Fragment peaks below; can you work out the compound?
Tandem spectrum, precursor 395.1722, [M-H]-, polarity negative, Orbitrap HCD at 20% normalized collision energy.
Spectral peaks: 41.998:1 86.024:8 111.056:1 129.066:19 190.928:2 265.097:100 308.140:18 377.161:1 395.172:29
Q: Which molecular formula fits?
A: C21H24N4O4
Q: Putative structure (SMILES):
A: Cc1ccc(C(=O)Nc2cccc(CNC(=O)N3CCOC(C(N)=O)C3)c2)cc1
